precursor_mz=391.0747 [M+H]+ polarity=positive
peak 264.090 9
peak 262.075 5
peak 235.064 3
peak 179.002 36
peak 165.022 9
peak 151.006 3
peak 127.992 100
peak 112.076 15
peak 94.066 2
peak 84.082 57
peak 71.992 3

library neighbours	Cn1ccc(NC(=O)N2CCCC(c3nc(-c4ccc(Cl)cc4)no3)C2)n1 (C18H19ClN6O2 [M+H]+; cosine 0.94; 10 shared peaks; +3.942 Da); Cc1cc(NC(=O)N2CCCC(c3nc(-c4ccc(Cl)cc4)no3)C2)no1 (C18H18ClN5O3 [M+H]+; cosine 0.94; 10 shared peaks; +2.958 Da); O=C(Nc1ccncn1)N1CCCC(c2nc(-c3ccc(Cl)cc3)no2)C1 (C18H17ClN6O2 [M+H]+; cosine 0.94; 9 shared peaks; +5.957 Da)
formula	C16H15ClN6O2S
fragments	264.090 C13H15ClN3O+, 262.075 C13H13ClN3O+, 165.022 C6H5N4S+, 112.076 C6H10NO+, 84.082 C5H10N+
smiles	O=C(Nc1cnns1)N1CCCC(c2nc(-c3ccc(Cl)cc3)no2)C1
instrument	Bruker timsTOF Pro 2
collision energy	40 eV
ccs	184.1
